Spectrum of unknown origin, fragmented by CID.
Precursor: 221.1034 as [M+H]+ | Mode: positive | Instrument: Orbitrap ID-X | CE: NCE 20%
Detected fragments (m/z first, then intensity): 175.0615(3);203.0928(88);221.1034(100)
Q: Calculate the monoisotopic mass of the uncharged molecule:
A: 220.0960
Q: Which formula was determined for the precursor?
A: C10H13N4O2+
Q: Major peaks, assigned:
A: 203.0928 C10H11N4O+
Q: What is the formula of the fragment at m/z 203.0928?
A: C10H11N4O+
Q: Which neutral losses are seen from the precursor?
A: H2O (water) to 203.0928
Q: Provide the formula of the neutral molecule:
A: C10H12N4O2
Q: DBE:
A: 7
Q: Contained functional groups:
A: carboxylic acid, pyrazole
Q: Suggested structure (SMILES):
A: CCn1cc(C(=O)O)c(-c2cnn(C)c2)n1
